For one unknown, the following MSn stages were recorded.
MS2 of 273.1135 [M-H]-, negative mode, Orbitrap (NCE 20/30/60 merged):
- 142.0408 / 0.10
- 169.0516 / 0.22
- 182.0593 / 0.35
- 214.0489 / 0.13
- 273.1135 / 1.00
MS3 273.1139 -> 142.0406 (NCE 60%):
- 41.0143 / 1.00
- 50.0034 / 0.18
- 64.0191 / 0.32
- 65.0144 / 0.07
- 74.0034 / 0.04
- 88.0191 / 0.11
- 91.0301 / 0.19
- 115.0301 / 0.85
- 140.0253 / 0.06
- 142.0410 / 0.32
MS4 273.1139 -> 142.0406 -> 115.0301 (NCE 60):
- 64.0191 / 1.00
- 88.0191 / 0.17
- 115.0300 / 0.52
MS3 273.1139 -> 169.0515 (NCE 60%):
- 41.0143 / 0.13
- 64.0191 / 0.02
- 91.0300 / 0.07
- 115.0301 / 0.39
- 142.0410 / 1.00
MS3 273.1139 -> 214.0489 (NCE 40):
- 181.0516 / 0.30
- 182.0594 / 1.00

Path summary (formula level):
C17H13N4- -(C9H9N)-> C8H4N3- -(CHN)-> C7H3N2-
C17H13N4- -(C8H8)-> C9H5N4-
Formula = C17H14N4
Smiles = c1ccccc1CCNc1ncnc2ccc(C#N)cc12
Name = Senexin A
